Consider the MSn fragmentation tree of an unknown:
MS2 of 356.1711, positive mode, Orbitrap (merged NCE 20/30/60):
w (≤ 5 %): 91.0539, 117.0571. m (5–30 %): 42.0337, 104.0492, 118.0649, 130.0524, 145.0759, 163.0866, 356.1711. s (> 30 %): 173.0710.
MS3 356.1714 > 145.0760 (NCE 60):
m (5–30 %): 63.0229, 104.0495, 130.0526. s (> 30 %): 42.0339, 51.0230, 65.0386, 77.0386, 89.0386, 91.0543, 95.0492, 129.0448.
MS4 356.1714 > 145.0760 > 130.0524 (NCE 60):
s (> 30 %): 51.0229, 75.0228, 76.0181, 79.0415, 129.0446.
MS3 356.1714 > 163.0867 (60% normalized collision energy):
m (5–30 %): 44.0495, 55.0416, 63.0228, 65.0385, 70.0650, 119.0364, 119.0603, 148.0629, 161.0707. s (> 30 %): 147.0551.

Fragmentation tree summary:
C18H22N5O3+ -(C9H13N3O3)-> C9H9N2+ -(CH3)-> C8H6N2+
C18H22N5O3+ -(C9H11N3O2)-> C9H11N2O+
1. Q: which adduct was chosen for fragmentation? [M+H]+
2. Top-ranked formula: C18H21N5O3
3. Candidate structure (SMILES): CN1C(=O)NC2(CCN(C(=O)c3cc(C#N)cc(N(C)C)c3)CC2)C1=O
